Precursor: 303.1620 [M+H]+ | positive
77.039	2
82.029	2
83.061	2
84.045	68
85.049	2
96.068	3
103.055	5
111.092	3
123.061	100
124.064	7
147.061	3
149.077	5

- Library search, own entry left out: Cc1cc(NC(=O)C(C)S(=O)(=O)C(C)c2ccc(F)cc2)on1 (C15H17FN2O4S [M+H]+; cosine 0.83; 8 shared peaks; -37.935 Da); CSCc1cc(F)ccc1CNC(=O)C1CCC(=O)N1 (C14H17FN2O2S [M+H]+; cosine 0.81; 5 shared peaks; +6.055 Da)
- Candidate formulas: C16H19FN4O (+1.4 ppm), C15H23FO5 (+5.9 ppm), C11H22N6O2S (+7.4 ppm), C11H25F2N2O3P (-7.8 ppm), C10H24ClFN4O3 (+8.7 ppm); 25 CHNOPSFCl formulas within 10 ppm
- MolecularFormula: C16H19FN4O
- Major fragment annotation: 149.077 C10H10F+; 147.061 C10H8F+; 123.061 C8H8F+; 103.055 C8H7+; 84.045 C4H6NO+
- Best-matching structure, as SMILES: N1(C(=O)c2cn(C)nn2)CCC(c2ccc(F)cc2C)CC1
- Instrument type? Bruker timsTOF Pro 2
- Energy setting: 40 eV
- Collision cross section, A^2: 174.9
